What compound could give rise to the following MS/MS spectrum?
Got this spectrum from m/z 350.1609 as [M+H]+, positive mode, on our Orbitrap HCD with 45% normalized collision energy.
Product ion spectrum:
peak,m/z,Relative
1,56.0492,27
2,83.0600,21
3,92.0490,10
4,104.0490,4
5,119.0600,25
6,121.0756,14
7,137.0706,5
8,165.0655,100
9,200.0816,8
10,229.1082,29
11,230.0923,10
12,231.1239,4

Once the [M+H]+ adduct is accounted for, M = 350.1609 - 1.0073 = 349.1536 Da.
5 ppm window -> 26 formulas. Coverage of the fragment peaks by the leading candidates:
C19H19N5O2 -0.7 ppm, 100%
C10H21FN9O2P -1.0 ppm, 100%
C14H20ClN9 +1.7 ppm, 100%
C16H20FN5O3 -4.0 ppm, 100%
Candidates C19H19N5O2 and C14H20ClN9 share identical fragment coverage; final call C19H19N5O2 (-0.7 ppm, RDBE 13).
Here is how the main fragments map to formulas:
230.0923 C12H12N3O2+, loss of C7H8N2
200.0816 C11H10N3O+, loss of C8H10N2O
121.0756 C7H9N2+, loss of C12H11N3O2
119.0600 C7H7N2+, loss of C12H13N3O2
83.0600 C4H7N2+, loss of C15H13N3O2
Structure: Cc1c(NC(=O)c2cc3c(nn2)CCC3)c(=O)n(-c2ccccc2)n1C (C19H19N5O2).
